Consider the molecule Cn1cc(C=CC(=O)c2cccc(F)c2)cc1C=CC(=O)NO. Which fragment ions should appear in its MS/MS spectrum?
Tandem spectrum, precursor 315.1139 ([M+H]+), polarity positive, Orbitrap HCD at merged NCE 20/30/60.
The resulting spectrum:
above 30% of base peak | 282.0932 [C17H13FNO2+]; 123.0238 [C7H4FO+]; 113.0395
5-30% | 315.1153 [C17H16FN2O3+]; 237.0951 [C16H12FN+]; 175.0866 [C10H11N2O+]; 144.0442; 130.0650 [C9H8N+]; 123.0349
below 5% | 267.0694 [C16H10FNO2+]; 254.0980 [C16H13FNO+]; 211.0795 [C14H10FN+]; 158.0600 [C10H8NO+]; 132.0806 [C9H10N+]; 131.0729 [C9H9N+]; 95.0290 [C6H4F+]
